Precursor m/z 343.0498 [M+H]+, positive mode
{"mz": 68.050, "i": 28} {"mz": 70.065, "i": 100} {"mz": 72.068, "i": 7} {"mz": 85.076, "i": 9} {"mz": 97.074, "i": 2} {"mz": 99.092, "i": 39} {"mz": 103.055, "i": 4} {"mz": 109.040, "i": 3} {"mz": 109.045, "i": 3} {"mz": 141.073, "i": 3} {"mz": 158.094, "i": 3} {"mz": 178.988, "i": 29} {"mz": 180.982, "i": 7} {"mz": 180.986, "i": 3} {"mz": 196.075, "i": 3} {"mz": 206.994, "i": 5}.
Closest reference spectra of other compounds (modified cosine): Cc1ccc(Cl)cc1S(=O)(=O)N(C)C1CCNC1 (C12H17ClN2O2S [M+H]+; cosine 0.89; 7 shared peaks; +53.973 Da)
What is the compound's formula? C12H14ClF3N2O2S
What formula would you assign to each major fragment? 99.092 C5H11N2+, 85.076 C4H9N2+, 72.068 C3H8N2+, 70.065 C4H8N+, 68.050 C4H6N+
Notable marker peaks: 70.065 = pyrrolinium (proline/pyrrolidine immonium)
Name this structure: 4-chloro-N-methyl-N-(pyrrolidin-3-yl)-3-(trifluoromethyl)benzene-1-sulfonamide
Best-matching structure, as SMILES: CN(C1CCNC1)S(=O)(=O)c1ccc(Cl)c(C(F)(F)F)c1
Which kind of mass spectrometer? Bruker timsTOF Pro 2
Collision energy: 60 eV
CCS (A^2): 173.0
